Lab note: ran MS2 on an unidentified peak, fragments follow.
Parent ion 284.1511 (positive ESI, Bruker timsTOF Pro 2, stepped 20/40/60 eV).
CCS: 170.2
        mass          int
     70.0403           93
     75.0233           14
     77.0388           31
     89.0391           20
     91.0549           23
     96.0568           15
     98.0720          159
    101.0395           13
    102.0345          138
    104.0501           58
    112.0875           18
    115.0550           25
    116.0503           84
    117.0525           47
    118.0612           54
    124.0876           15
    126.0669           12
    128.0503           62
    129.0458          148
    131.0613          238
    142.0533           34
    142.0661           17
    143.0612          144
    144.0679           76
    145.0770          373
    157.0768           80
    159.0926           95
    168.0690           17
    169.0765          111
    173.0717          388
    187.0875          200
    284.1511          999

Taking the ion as [M+H]+, the neutral mass is 284.1511 - 1.0073 = 283.1438 Da.
With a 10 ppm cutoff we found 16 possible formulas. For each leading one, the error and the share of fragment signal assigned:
C7H19ClFN9 +0.8 ppm, 60%
C15H17N5O +1.8 ppm, 93%
C12H18FN5O2 -2.2 ppm, 52%
C13H22N3O2P -4.0 ppm, 52%
C10H23FN3O3P -8.1 ppm, 17%
m/z 126.0669 is explained by C15H17N5O as C5H8N3O+; no subformula of C7H19ClFN9 matches it.
Top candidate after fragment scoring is C15H17N5O at +1.8 ppm with RDBE 10.
Subformula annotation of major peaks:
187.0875 C11H11N2O+, loss of C4H7N3
173.0717 C10H9N2O+, loss of C5H9N3
169.0765 C11H9N2+, loss of C4H9N3O
145.0770 C9H9N2+, loss of C6H9N3O
143.0612 C9H7N2+, loss of C6H11N3O
131.0613 C8H7N2+, loss of C7H11N3O
129.0458 C8H5N2+, loss of C7H13N3O
102.0345 C7H4N+, loss of C8H14N4O
98.0720 C4H8N3+, loss of C11H10N2O
Fragmentation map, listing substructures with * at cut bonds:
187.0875 *C1CN(c2ccc(C#N)cc2)CCO1
173.0717 *CN(CCO*)c1ccc(C#N)cc1
102.0345 *c1ccc(C#N)cc1
98.0720 *c1nncn1CC
It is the C15H17N5O compound drawn as CCn1cnnc1C1CN(c2ccc(C#N)cc2)CCO1.
